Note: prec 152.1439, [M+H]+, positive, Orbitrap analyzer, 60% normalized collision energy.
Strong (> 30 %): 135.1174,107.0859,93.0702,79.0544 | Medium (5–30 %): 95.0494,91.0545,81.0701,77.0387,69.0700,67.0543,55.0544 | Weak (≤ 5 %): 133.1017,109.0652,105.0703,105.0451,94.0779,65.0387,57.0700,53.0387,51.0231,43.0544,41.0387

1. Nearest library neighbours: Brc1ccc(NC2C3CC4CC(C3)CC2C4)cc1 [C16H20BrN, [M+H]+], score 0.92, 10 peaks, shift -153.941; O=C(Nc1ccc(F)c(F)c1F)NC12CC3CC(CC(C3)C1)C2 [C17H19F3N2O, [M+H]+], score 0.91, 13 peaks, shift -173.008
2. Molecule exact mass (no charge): 151.1361
3. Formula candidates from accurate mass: C10H17N (+3.5 ppm)
4. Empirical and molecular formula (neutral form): C10H17N
5. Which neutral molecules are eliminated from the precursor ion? H3N (ammonia) to 135.1174
6. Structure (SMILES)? NC12CC3CC(CC(C3)C1)C2
7. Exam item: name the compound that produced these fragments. amantadine
